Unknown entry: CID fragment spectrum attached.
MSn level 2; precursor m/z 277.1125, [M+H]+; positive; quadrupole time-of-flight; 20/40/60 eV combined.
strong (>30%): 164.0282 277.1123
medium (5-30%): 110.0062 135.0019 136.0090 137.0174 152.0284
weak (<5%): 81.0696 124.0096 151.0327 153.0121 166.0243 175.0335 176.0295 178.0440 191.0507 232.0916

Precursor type [M+H]+; M(neutral) = 277.1125 - 1.0073 = 276.1052 Da.
25 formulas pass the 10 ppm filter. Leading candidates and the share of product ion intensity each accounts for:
C8H19F2N2O4P +0.6 ppm, 95%
C13H16N4OS +2.7 ppm, 97%
C12H18ClFN2O2 +4.1 ppm, 92%
C11H18FN2O3P +4.8 ppm, 92%
C10H14F2N4O3 +6.6 ppm, 97%
Fragment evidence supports C13H16N4OS and C10H14F2N4O3 equally; accepted formula C13H16N4OS at +2.7 ppm with RDBE 8.
Interpreting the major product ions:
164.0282 C7H6N3S+, loss of C6H11NO
152.0284 C6H6N3S+, loss of C7H11NO
137.0174 C6H5N2S+, loss of C7H12N2O
136.0090 C6H4N2S+, loss of C7H13N2O
135.0019 C6H3N2S+, loss of C7H14N2O
Fragment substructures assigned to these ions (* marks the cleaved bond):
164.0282 *CN(*)c1ncnc2ccsc12
152.0284 *N(*)c1ncnc2ccsc12
137.0174 *c1ncnc2ccsc12
136.0090 *c1ncnc2ccsc12
Candidate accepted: CC1CCC(C(N)=O)CN1c1ncnc2ccsc12, C13H16N4OS.
